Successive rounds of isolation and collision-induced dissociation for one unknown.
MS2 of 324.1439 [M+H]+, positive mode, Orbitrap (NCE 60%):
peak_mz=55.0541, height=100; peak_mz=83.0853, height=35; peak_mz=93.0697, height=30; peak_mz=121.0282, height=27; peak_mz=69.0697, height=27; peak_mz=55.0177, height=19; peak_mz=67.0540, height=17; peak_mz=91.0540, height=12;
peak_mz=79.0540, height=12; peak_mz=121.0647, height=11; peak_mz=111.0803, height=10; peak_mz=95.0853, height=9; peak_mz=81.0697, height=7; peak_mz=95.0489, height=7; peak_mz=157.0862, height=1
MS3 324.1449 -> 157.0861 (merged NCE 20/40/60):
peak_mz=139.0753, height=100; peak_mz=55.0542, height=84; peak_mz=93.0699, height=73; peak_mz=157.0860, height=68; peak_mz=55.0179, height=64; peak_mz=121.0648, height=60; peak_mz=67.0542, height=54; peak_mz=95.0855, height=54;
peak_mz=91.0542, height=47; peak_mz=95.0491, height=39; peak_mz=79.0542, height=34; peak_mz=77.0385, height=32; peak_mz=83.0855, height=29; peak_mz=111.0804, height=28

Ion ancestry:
C16H22NO6+ -(C8H9NO3)-> C8H13O3+
{"formula": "C16H21NO6", "name": "Remetinostat", "smiles": "COC(=O)c1ccc(OC(=O)CCCCCCC(=O)NO)cc1"}
